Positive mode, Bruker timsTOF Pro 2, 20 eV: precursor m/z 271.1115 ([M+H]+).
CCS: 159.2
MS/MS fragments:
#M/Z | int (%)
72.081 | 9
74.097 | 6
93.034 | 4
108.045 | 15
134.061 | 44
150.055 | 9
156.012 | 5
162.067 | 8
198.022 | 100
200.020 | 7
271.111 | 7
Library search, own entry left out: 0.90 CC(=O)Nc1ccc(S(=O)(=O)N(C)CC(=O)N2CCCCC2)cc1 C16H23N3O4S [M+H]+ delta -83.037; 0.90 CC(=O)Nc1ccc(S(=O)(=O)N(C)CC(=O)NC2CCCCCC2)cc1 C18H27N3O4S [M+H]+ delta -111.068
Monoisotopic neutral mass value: 270.1038
Which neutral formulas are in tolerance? C12H18N2O3S (+1.5 ppm), C10H20FO5P (+3.6 ppm), C13H19O4P (+7.9 ppm), C14H16F2O3 (-9.4 ppm); 28 CHNOPSFCl formulas within 10 ppm
Give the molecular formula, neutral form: C12H18N2O3S
Major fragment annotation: 198.022 C8H8NO3S+; 156.012 C6H6NO2S+; 134.061 C8H8NO+; 74.097 C4H12N+; 72.081 C4H10N+
What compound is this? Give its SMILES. CCN(CC)S(=O)(=O)c1ccc(NC(C)=O)cc1
